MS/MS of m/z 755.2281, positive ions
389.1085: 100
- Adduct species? [2M+Na]+
- Which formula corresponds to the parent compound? C18H17F3N2O3
- Instrument: Bruker timsTOF Pro 2
- Which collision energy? 20 eV
- Collision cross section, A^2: 251.5
